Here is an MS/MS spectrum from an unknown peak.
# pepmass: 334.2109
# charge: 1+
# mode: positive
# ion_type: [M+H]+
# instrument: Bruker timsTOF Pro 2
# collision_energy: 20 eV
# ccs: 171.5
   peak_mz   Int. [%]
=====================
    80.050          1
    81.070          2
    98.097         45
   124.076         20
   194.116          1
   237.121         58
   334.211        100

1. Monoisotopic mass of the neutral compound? 333.2028
2. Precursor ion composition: C16H27F3N3O+
3. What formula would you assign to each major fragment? 237.121 C10H16F3N2O+; 124.076 C7H10NO+; 98.097 C6H12N+
4. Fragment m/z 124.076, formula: C7H10NO+
5. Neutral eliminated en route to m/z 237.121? C6H11N
6. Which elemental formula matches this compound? C16H26F3N3O
7. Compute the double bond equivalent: 4
8. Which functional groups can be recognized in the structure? tertiary amine; urea; piperidine; pyrrolidine; trifluoromethyl
9. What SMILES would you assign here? O=C(NCCC1CCN(CC(F)(F)F)CC1)N1CC2CCC1C2
